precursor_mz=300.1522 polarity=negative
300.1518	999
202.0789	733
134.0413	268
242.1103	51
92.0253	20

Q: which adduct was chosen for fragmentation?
[M-H]-
Candidate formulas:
C17H20FN3O (+1.4 ppm), C7H21F2N9S (-4.6 ppm), C12H20F5N3 (+5.8 ppm), C17H23N3S (-6.0 ppm); 21 CHNOPSFCl formulas within 10 ppm
What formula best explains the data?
C17H20FN3O
Which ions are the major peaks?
242.1103 C14H13FN3-, 202.0789 C11H9FN3-
Sum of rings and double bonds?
9
Functional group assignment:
alcohol; benzene ring; pyrimidine; aryl fluoride
Compound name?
rac-[(1R,2S)-2-({2-[(4-fluorophenyl)methyl]pyrimidin-4-yl}amino)cyclopentyl]methanol
Structural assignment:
OCC1CCCC1Nc1ccnc(Cc2ccc(F)cc2)n1
Instrument:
Bruker timsTOF Pro 2
Energy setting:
stepped 20/40/60 eV
Collision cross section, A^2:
175.1
